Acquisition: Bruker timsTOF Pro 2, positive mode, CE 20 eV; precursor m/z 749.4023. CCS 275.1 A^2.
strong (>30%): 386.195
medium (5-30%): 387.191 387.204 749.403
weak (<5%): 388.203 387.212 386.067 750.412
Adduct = [2M+Na]+
Formula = C21H25N5O
Fragments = 386.195 C21H25N5NaO+
